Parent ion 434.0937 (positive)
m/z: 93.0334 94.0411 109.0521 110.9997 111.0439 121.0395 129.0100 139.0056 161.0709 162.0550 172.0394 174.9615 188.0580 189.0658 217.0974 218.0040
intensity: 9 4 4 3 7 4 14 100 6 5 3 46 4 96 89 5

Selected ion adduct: [M+H]+
How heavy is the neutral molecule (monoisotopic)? 433.0863
So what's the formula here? C20H20ClN3O4S
Which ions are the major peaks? 217.0974 C12H13N2O2+; 189.0658 C10H9N2O2+; 174.9615 C6H4ClO2S+
Suggested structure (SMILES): CCOc1ccc(-c2ccc(OCCNS(=O)(=O)c3ccccc3Cl)nn2)cc1
Instrument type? Orbitrap ID-X
CE: NCE 60%
